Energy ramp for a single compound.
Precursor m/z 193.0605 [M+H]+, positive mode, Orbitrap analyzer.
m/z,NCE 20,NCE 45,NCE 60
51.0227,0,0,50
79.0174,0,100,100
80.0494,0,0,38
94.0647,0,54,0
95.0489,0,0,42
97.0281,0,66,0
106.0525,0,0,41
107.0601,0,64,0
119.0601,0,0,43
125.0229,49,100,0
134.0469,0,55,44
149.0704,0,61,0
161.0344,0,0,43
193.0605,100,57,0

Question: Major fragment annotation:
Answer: 161.0344 C8H5N2O2+, 149.0704 C8H9N2O+, 134.0469 C7H6N2O+, 119.0601 C7H7N2+, 107.0601 C6H7N2+, 106.0525 C6H6N2+
Question: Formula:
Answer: C9H8N2O3
Question: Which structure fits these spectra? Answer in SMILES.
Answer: Cn1c(=O)[nH]c2cc(C(=O)O)ccc21
